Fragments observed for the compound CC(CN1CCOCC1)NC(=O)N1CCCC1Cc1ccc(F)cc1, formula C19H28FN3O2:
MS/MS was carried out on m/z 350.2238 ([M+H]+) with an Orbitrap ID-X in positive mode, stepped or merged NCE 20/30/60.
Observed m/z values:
m_z <- c(58.0651, 109.0447, 113.0709, 128.1069, 171.1126, 180.1182, 263.1551, 350.2231)
intensity <- c(16, 28, 9, 43, 100, 19, 57, 20)
annotation <- c("C3H8N+", "C7H6F+", "C5H9N2O+", "C7H14NO+", "C8H15N2O2+", "C11H15FN+", "C15H20FN2O+", "C19H29FN3O2+")
